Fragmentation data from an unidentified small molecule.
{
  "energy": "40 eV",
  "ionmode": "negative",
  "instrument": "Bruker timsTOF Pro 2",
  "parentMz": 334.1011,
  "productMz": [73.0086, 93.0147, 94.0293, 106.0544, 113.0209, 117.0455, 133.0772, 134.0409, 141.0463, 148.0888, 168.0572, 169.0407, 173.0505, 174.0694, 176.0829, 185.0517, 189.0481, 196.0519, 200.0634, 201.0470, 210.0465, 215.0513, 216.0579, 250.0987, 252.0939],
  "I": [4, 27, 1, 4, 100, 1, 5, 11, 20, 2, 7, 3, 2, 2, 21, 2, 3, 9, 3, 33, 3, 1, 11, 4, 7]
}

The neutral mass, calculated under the [M-H]- assumption, is 334.1011 + 1.0073 = 335.1084 Da.
Within 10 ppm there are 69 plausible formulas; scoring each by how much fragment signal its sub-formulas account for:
C16H15F2N3O3 +0.7 ppm, 100%
C9H15F2N9OS -1.4 ppm, 100%
C9H12F3N9O2 +5.3 ppm, 100%
Fragment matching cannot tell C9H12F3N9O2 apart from C16H15F2N3O3; the correct formula is C16H15F2N3O3 (+0.7 ppm, RDBE 10).
Major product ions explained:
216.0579 C11H7FN3O-, loss of C5H7FO2
176.0829 C9H10N3O-, loss of C7H4F2O2
134.0409 C8H5FN-, loss of C8H9FN2O3
113.0209 C6H3F2-, loss of C10H11N3O3
93.0147 C6H2F-, loss of C10H12FN3O3
Fragment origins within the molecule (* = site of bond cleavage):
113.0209 *c1cccc(F)c1F
What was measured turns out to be Fc1cccc(C(=O)N2CCCCC2c2[nH]ncc2C(=O)O)c1F, i.e. C16H15F2N3O3.
